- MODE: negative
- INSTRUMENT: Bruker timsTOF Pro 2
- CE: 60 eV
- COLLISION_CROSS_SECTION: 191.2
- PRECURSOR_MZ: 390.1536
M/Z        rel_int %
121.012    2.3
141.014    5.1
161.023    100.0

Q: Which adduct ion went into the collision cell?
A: [M+HCOO]-
Q: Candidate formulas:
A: C12H28FN3O3S2 (-0.6 ppm), C17H22F3NO3 (+0.6 ppm), C15H21F6NO (+7.7 ppm), C12H29Cl2N5S (+9.6 ppm); 53 CHNOPSFCl formulas within 10 ppm
Q: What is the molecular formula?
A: C17H22F3NO3
Q: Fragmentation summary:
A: 161.023 C7H4F3O-
Q: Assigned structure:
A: C1CCC(C(=O)NCC(O)COc2ccc(C(F)(F)F)cc2)CC1
Q: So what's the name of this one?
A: N-{2-hydroxy-3-[4-(trifluoromethyl)phenoxy]propyl}cyclohexanecarboxamide
